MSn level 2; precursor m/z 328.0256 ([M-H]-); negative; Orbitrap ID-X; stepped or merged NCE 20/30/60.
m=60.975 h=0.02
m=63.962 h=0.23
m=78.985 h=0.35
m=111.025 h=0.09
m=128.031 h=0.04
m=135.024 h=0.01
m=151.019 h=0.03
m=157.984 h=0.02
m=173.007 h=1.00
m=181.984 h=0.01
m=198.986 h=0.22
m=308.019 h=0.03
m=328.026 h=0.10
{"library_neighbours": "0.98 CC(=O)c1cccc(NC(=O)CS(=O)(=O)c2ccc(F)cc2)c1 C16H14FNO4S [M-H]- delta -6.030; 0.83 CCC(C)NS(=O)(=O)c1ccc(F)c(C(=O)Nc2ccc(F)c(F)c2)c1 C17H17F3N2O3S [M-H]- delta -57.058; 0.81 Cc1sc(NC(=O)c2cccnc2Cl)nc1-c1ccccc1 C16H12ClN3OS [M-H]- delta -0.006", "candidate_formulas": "C10H9F2N7S2 (0.0 ppm), C14H10F3NO3S (-1.4 ppm), C12H10ClF2N5S (+4.6 ppm), C11H11F4NO4S (-4.9 ppm); 45 CHNOPSFCl formulas within 5 ppm", "formula": "C14H10F3NO3S", "precursor_ion": "C14H9F3NO3S-", "fragments": "308.019 C14H8F2NO3S-, 128.031 C6H4F2N-, 78.985 CH3O2S-, 63.962 O2S-", "rdbe": "9", "smiles": "O=C(CS(=O)(=O)c1ccc(F)cc1)Nc1ccc(F)cc1F"}
